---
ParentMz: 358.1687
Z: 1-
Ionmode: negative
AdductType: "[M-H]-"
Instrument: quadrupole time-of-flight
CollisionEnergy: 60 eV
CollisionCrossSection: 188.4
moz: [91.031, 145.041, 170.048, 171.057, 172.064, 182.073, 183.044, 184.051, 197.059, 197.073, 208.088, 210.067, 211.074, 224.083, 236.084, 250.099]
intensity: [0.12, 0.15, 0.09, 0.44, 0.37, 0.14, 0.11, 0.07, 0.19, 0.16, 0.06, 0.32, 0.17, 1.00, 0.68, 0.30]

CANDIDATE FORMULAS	C18H22FN5O2 (+0.6 ppm), C18H30FNOS2 (+1.9 ppm), C21H29NS2 (+5.1 ppm); 50 CHNOPSFCl formulas within 10 ppm
FORMULA	C18H22FN5O2
SMILES	C1CC(C(C)C(=O)Nc2cc(-n3nnnc3C3CC3)ccc2F)CCO1
NAME	N-[5-(5-cyclopropyl-1H-1,2,3,4-tetrazol-1-yl)-2-fluorophenyl]-2-(oxan-4-yl)propanamide
